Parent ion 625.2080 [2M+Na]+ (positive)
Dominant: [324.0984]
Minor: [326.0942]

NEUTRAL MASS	301.1096
FORMULA	C12H19N3O4S
PRECURSOR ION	C24H38N6NaO8S2+
FRAGMENTS	324.0984 C12H19N3NaO4S+
RDBE	5
INSTRUMENT	Bruker timsTOF Pro 2
COLLISION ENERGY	20 eV
CCS	250.5
